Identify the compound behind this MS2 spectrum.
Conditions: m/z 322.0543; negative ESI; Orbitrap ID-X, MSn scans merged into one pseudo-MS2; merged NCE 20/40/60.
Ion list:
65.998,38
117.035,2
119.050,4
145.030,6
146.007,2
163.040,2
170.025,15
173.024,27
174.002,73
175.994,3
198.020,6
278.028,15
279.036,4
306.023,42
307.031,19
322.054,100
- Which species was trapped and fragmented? [M-H]-
- Give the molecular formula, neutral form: C18H13NO3S
- Annotated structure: CCc1cc2c(=O)c(-c3nc4ccccc4s3)coc2cc1O
